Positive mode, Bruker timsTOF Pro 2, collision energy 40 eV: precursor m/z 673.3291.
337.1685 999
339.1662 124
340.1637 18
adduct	[2M+H]+
neutral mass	336.1605
formula	C18H25ClN2O2
fragments	337.1685 C18H26ClN2O2+
